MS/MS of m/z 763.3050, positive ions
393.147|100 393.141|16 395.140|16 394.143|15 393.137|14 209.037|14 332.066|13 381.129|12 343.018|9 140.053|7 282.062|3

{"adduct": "[2M+Na]+", "formula": "C18H22N6OS", "fragments": "393.147 C18H22N6NaOS+, 140.053 C7H10NS+", "rdbe": "11", "name": "4-(5-cyanopyridin-2-yl)-N-{[4-(propan-2-yl)-1,3-thiazol-2-yl]methyl}piperazine-1-carboxamide", "smiles": "n1cc(C#N)ccc1N1CCN(C(=O)NCc2nc(C(C)C)cs2)CC1", "instrument": "Bruker timsTOF Pro 2", "collision_energy": "60 eV", "ccs": "272.9"}
